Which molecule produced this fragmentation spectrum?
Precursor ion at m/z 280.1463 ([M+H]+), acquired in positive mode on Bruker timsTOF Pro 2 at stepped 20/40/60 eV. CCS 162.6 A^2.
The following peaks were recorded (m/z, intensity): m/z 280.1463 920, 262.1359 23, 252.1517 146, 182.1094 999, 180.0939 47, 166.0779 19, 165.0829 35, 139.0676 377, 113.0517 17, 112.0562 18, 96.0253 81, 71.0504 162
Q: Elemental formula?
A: C14H18FN3O2
Q: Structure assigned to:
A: 1-(6-fluoropyridin-2-yl)-4-(oxolane-2-carbonyl)piperazine
Q: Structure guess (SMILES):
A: O=C(C1CCCO1)N1CCN(c2cccc(F)n2)CC1
